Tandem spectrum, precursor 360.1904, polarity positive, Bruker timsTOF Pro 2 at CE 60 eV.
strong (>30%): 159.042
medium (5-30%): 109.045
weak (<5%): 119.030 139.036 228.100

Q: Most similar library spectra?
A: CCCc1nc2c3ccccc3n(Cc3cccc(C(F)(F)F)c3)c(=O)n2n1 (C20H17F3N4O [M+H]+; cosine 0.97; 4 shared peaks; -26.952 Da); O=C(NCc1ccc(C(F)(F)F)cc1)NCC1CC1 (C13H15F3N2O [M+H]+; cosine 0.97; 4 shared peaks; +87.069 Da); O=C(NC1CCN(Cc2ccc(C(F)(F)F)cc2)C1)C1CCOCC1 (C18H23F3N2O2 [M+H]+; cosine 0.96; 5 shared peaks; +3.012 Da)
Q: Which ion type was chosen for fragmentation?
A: [M+H]+
Q: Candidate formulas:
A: C17H24F3N3O2 (+3.0 ppm), C11H27ClFN7O3 (-4.6 ppm), C12H31ClN5O3P (-6.1 ppm), C13H31FN3O3PS (+6.5 ppm), C15H23F6N3 (+9.8 ppm); 48 CHNOPSFCl formulas within 10 ppm
Q: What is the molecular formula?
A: C17H24F3N3O2
Q: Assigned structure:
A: CCC(CO)NC(=O)NC1CCN(Cc2ccc(C(F)(F)F)cc2)C1
